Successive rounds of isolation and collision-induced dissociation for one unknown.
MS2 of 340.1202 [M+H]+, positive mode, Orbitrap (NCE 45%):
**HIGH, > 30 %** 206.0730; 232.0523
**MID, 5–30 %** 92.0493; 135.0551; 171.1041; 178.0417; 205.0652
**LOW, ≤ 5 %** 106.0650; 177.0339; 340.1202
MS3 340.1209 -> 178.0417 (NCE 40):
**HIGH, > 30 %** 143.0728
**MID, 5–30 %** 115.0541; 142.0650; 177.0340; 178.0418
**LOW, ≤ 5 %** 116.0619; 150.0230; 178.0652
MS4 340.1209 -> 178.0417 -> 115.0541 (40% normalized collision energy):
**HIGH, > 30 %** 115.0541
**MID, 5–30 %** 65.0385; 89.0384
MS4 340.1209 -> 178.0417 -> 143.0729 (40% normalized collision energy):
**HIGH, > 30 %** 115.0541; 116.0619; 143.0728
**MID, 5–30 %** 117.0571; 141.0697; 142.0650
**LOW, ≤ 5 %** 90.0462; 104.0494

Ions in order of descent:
C19H19ClN3O+ -(C9H10N2O)-> C10H9ClN+ -(Cl)-> C10H9N+
1. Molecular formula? C19H18ClN3O
2. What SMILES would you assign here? CCn1cc(-c2ccc(Cl)cc2)cc1C(=O)NCc1cccnc1
3. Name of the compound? 4-(4-CHLOROPHENYL)-1-ETHYL-N-[(PYRIDIN-3-YL)METHYL]-1H-PYRROLE-2-CARBOXAMIDE
